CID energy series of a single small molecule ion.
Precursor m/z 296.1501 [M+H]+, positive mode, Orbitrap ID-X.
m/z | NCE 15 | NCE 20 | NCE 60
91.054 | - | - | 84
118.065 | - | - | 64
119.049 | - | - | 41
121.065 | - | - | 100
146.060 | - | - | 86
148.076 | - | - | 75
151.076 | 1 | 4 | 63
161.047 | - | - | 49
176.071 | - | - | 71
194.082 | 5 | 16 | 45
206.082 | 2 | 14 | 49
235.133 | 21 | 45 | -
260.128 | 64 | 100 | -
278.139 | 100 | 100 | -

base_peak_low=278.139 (C15H20NO4+); base_peak_high=121.065 (C8H9O+)
Peak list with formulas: 278.139 C15H20NO4+; 260.128 C15H18NO3+; 235.133 C14H19O3+; 206.082 C11H12NO3+; 194.082 C10H12NO3+; 176.071 C10H10NO2+; 161.047 C9H7NO2+; 151.076 C9H11O2+. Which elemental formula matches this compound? C15H21NO5. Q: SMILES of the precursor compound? COc1c(C)c(OCC(O)C(C)(C)O)cc2c1CNC2=O. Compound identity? Arcopiniol C.
